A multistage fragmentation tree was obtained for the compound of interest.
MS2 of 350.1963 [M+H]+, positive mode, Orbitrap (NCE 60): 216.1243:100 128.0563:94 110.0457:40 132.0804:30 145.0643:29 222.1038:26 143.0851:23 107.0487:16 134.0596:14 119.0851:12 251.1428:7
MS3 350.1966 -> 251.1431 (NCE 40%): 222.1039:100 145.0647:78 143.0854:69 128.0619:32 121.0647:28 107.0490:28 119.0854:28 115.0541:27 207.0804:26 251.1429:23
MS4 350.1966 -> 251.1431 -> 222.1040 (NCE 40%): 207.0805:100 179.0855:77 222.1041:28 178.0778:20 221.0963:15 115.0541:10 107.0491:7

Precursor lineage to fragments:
C20H24N5O+ -(C2H5N5)-> C18H19O+ -(C2H5)-> C16H14O+
formula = C20H23N5O
smiles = c1(OC)ccccc1C1CC(c2ccc(CC)cc2)Nc2nc(N)nn21
